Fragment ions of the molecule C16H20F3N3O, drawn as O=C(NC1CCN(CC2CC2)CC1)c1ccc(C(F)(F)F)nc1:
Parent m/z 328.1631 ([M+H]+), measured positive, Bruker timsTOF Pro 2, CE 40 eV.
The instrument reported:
Dominant (above 30% of base peak)	84.0818, 138.1285, 174.0168, 243.0748, 274.1169
Intermediate (5-30%)	229.0582, 257.0903, 328.1650
CCS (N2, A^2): 178.9
